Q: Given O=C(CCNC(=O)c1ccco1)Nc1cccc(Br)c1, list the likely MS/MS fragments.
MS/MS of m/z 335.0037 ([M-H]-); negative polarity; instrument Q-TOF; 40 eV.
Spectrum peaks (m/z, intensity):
223.972 (20, C9H7BrNO-), 169.961 (100, C6H5BrN-), 110.025 (3, C5H4NO2-), 78.920 (58, Br-)
Ion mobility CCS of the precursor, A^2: 168.5
